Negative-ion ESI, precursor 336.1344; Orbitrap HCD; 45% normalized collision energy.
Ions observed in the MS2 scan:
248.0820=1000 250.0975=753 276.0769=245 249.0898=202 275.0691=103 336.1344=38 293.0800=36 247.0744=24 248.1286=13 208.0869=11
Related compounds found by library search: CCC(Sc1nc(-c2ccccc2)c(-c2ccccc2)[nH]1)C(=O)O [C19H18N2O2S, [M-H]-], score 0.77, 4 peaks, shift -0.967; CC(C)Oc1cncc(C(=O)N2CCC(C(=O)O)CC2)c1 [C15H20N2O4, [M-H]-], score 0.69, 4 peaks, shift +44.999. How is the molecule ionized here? [M-H]-. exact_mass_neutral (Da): 337.1426. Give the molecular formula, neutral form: C19H19N3O3. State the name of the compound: PROPAN-2-YL 4-[(4-HYDROXYPHENYL)AMINO]-7-METHYL-1,8-NAPHTHYRIDINE-3-CARBOXYLATE. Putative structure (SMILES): Cc1ccc2c(Nc3ccc(O)cc3)c(C(=O)OC(C)C)cnc2n1.
